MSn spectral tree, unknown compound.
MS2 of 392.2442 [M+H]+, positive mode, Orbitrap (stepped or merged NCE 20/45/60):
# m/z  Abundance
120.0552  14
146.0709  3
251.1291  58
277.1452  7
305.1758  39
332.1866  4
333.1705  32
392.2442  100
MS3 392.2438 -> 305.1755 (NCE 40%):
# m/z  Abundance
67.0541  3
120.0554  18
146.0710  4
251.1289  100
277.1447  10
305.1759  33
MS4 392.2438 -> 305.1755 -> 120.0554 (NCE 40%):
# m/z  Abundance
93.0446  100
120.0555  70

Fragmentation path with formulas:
C23H30N5O+ -(C4H9NO)-> C19H21N4+ -(C13H15N)-> C6H6N3+
Question: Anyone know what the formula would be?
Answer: C23H29N5O
Question: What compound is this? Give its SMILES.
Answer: Cc1ccc(-c2cc3c(N4CCC(C(=O)NC(C)C)CC4)nccn3n2)c(C)c1
Question: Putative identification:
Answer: 1-[2-(2,4-DIMETHYLPHENYL)PYRAZOLO[1,5-A]PYRAZIN-4-YL]-N-(PROPAN-2-YL)PIPERIDINE-4-CARBOXAMIDE
